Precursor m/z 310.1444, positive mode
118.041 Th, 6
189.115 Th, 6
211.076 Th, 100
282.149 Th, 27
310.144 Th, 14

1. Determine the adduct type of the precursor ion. [M+H-NH3]+
2. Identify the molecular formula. C19H22N2O3
3. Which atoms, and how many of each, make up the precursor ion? C19H20NO3+
4. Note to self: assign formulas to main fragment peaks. 282.149 C18H20NO2+; 211.076 C14H11O2+; 189.115 C12H15NO+; 118.041 C8H6O+
5. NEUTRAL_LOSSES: CO (carbon monoxide) to 282.149
6. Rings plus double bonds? 10
7. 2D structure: CC(C)(CNC(=O)c1ccc(COc2ccccc2)cc1)C(N)=O
8. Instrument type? Bruker timsTOF Pro 2
9. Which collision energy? 20 eV
10. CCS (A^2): 182.4
